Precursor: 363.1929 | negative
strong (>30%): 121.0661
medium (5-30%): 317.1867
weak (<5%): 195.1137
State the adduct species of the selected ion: [M+HCOO]-. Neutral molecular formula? C18H26N2O3. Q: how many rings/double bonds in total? 7. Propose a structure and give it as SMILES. c1c(C)cc(OCCNC(=O)CCNC(=O)C2CC2C)cc1C. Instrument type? Bruker timsTOF Pro 2. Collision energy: 20/40/60 eV combined. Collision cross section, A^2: 193.7.
